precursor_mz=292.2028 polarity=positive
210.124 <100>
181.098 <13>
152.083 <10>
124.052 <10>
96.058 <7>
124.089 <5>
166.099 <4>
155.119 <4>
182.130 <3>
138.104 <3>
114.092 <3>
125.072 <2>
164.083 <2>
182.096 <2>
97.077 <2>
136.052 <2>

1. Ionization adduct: [M+H]+
2. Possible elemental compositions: C14H30NO3P (-2.8 ppm), C16H25N3O2 (+2.9 ppm), C11H26ClN7 (+5.8 ppm); 9 CHNOPSFCl formulas within 10 ppm
3. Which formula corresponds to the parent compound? C16H25N3O2
4. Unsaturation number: 6
5. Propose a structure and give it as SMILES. CC1CN(c2cncc(OCC3CCCC3)n2)CCCO1
6. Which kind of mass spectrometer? Bruker timsTOF Pro 2
7. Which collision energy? 40 eV
8. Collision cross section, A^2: 176.2
